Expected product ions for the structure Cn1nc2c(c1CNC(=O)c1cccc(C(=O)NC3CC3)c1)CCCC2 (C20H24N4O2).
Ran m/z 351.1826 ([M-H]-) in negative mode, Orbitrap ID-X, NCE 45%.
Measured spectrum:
41.9981 (100), 54.0343 (11), 120.0449 (74), 132.0451 (9), 133.0653 (9), 135.0922 (60), 160.0761 (82), 173.0349 (86), 174.0432 (8), 268.1437 (10), 322.1429 (12)
